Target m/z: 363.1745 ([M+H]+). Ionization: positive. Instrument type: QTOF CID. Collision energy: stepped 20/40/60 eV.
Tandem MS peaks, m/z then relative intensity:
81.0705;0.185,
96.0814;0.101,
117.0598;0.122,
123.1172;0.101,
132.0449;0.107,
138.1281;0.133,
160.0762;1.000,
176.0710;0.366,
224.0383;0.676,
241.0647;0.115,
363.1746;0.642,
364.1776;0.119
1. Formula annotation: C19H26N2O3S
2. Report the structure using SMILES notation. O=C1CCCN1c1ccc(S(=O)(=O)N2CCCC3CCCCC32)cc1
